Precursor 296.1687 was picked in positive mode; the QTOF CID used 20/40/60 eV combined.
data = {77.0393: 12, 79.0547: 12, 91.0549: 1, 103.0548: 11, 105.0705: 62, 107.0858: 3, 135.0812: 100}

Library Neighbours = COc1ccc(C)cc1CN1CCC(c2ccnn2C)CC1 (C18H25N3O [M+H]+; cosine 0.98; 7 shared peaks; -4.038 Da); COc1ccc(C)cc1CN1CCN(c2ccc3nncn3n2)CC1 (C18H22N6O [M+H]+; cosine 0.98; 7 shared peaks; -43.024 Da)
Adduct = [M+H]+
Neutral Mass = 295.1606
Formula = C16H25NO2S
Fragments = 135.0812 C9H11O+, 105.0705 C8H9+, 79.0547 C6H7+
Diagnostic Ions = 77.0393 = phenyl
Smiles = COc1ccc(C)cc1CSC(C)C(=O)NC(C)(C)C
